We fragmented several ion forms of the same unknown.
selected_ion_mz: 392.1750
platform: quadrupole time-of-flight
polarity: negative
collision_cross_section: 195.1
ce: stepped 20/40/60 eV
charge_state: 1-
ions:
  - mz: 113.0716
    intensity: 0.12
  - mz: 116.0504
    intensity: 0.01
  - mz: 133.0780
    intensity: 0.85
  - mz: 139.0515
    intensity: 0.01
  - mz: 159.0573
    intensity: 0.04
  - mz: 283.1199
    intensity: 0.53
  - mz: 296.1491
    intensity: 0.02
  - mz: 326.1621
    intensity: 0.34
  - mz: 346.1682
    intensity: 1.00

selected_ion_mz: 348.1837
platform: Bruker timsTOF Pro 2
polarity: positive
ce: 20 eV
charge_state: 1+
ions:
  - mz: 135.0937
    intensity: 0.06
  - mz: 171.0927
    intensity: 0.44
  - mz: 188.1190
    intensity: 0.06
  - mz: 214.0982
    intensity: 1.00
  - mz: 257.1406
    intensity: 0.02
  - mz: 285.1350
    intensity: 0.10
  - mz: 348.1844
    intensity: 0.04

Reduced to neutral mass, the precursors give 347.1768 from 392.1750 as [M+HCOO]-, 347.1764 from 348.1837 as [M+H]+.
- MolecularFormula: C17H22FN5O2
- Interpreted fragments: from the [M+HCOO]- precursor, 346.1682 C17H21FN5O2-; 326.1621 C17H20N5O2-; 283.1199 C15H15N4O2-; 133.0780 C5H10FN2O-; 113.0716 C5H9N2O-
- Output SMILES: Cc1ccn(-c2ccccc2CNC(=O)NC(C)C(=O)NCCF)n1
